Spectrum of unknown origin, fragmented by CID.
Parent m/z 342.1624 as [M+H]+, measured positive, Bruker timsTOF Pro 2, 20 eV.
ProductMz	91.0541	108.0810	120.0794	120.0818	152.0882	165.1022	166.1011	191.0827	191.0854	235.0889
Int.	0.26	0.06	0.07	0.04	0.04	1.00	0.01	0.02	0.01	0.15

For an [M+H]+ ion, the uncharged species has mass 342.1624 - 1.0073 = 341.1551 Da.
Got 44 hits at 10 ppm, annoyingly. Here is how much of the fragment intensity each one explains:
C12H20FN9S +1.4 ppm, 100%
C9H21F2N9OS -1.9 ppm, 100%
C19H20FN3O2 +3.4 ppm, 100%
C9H18F3N9O2 +4.6 ppm, 100%
C14H21ClFN7 +5.9 ppm, 100%
Fragment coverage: C19H20FN3O2 equals C12H20FN9S. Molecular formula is C19H20FN3O2 (+3.4 ppm, RDBE 11).
Fragments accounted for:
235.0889 C12H12FN2O2+, loss of C7H9N
165.1022 C9H13N2O+, loss of C10H8FNO
152.0882 C9H11FN+, loss of C10H10N2O2
120.0794 C8H10N+, loss of C11H11FN2O2
108.0810 C7H10N+, loss of C12H11FN2O2
91.0541 C7H7+, loss of C12H14FN3O2; benzyl/tropylium
Compound: O=C(CNC(=O)NC1CC1c1cccc(F)c1)NCc1ccccc1; Formula: C19H20FN3O2
